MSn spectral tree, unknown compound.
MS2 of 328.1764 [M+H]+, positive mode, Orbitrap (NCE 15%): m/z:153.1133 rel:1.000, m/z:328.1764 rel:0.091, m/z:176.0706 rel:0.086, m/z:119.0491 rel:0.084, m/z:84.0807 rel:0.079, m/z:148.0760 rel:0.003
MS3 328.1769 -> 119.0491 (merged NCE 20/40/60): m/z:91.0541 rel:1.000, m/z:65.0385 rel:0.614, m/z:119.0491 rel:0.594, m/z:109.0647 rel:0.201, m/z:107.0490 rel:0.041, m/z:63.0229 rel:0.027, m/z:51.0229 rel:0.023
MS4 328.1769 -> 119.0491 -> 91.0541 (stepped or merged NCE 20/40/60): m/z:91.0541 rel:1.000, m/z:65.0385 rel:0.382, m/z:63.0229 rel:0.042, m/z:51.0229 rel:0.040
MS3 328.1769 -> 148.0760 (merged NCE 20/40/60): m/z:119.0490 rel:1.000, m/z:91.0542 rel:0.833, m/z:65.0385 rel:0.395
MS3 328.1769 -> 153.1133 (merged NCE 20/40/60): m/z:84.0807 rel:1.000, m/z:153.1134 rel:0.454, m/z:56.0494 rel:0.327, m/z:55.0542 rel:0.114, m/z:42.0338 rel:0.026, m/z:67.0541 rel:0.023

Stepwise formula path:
C17H22N5O2+ -(C9H15N5O)-> C8H7O+ -(CO)-> C7H7+
C17H22N5O2+ -(C8H12N4O)-> C9H10NO+
C17H22N5O2+ -(C10H9NO2)-> C7H13N4+
Q: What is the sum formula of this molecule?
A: C17H21N5O2
Q: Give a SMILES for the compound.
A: Cc1ccccc1C(=O)NCC(=O)N1CCCC(n2cncn2)C1
